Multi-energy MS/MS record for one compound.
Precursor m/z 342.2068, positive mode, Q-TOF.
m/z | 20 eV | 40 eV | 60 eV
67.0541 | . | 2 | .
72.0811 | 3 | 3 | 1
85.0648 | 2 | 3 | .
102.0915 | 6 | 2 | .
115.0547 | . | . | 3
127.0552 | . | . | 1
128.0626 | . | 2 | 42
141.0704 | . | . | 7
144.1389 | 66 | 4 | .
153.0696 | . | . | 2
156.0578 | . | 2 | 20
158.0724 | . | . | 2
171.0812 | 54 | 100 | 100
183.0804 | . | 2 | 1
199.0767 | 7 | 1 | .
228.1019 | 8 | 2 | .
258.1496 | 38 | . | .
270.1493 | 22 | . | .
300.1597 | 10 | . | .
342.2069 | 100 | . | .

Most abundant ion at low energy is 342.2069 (C21H28NO3+); at high energy it is 171.0812 (C12H11O+).
Question: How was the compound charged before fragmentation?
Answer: [M+H]+
Question: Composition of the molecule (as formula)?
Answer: C21H27NO3
Question: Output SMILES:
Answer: COc1ccc2cccc(CC(=O)N(C(C)C)C3CCOCC3)c2c1
